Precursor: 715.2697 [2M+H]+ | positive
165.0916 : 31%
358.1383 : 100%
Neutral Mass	357.1300
Formula	C16H18F3N3O3
Smiles	CCOc1cc(CNC(=O)c2cnn(CC(F)(F)F)c2)ccc1OC
Name	N-[(3-ethoxy-4-methoxyphenyl)methyl]-1-(2,2,2-trifluoroethyl)-1H-pyrazole-4-carboxamide
Instrument	Bruker timsTOF Pro 2
Collision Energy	20 eV
Ccs	251.3
